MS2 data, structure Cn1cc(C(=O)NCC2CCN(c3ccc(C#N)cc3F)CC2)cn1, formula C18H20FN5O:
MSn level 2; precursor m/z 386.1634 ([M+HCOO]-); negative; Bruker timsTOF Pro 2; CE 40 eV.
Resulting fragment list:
S (> 30 %): m/z 135.0348, 215.0987
M (5–30 %): m/z 148.0447, 340.1573
W (≤ 5 %): m/z 148.0275
